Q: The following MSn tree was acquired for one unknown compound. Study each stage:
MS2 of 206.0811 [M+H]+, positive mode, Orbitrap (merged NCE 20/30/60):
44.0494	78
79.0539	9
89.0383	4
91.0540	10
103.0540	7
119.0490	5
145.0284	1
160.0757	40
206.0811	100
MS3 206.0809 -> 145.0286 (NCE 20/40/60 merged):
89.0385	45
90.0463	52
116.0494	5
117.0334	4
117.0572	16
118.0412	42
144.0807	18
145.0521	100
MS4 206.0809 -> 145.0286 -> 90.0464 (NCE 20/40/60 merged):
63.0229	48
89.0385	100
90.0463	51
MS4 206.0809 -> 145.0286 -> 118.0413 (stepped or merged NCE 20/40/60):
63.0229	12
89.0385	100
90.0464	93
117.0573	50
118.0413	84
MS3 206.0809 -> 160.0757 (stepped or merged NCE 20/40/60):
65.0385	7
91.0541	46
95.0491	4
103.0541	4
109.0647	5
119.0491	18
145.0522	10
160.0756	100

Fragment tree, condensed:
C11H12NO3+ -(C2H7NO)-> C9H5O2+
C11H12NO3+ -(CH2O2)-> C10H10NO+
Molecular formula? C11H11NO3. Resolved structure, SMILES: CN1CC(C(=O)O)c2ccccc2C1=O.
